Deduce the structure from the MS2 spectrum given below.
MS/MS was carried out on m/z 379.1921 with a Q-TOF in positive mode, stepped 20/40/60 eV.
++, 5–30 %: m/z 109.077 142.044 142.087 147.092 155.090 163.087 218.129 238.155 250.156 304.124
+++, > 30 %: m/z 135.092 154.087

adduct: [M+H]+
formula: C17H26N6O2S
smiles: C1C(=O)N(CCOC)C(c2cnn(C)c2C)C1CNc1nc(CC)ns1
